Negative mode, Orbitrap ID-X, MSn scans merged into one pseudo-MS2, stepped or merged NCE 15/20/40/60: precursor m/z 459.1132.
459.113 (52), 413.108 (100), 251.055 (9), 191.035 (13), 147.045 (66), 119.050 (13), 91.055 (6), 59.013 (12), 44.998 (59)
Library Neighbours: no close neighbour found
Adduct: [M+HCOO]-
Candidate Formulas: C16H18N10S2 (-1.8 ppm), C18H22O11 (-2.9 ppm), C12H20F2N6O6S (+4.1 ppm); 109 CHNOPSFCl formulas within 5 ppm
Formula: C18H22O11
Fragments: 413.108 C18H21O11-; 147.045 C9H7O2-; 44.998 CHO2-
Np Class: Terpenoids; Monoterpenoids; Iridoids monoterpenoids
Smiles: C1(O)C(OC2OC=C3C(=O)OC4C=C(COC(C)=O)C2C34)OC(CO)C(O)C1O
Name: Asperuloside
Main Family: Rubiaceae
